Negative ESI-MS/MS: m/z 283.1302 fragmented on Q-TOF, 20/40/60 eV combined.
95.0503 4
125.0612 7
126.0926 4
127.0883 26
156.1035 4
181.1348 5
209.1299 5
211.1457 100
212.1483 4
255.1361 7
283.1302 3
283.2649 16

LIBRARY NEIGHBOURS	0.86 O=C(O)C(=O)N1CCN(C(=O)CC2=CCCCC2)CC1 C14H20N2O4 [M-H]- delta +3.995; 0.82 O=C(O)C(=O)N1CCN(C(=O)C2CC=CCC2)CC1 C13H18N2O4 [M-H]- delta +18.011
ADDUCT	[M-H]-
NEUTRAL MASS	284.1372
CANDIDATE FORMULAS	C19H18F2 (-0.6 ppm), C13H20N2O5 (+0.9 ppm), C14H24N2S2 (-2.2 ppm), C16H19F3O (-4.7 ppm); 23 CHNOPSFCl formulas within 10 ppm
FORMULA	C13H20N2O5
PRECURSOR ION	C13H19N2O5-
SMILES	C(=O)(C(=O)O)N1CCN(C(=O)CCC2CCCO2)CC1
